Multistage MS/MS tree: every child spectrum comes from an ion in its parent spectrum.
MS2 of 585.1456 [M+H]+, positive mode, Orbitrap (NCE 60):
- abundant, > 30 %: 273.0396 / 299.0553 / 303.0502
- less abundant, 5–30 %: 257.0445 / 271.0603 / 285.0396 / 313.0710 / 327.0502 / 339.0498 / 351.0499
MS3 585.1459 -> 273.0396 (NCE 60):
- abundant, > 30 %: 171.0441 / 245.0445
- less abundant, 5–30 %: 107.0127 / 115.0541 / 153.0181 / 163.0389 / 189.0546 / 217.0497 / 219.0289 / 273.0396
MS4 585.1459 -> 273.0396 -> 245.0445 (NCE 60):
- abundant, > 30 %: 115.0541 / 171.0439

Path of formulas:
C25H29O16+ -(C11H20O10)-> C14H9O6+ -(CO)-> C13H9O5+
{"formula": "C25H28O16", "class": "Benzopyrans", "smiles": "O=c1c2cc(OC3OC(CO)C(O)C(O)C3O)c(O)cc2oc2cc(O)c(C3OC(CO)C(O)C(O)C3O)c(O)c12", "name": "Neomangiferin"}
